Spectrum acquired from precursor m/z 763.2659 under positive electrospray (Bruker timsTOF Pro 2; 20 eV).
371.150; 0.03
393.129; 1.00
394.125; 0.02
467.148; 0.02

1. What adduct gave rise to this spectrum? [2M+Na]+
2. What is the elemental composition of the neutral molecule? C17H26N2O3S2
3. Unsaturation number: 6
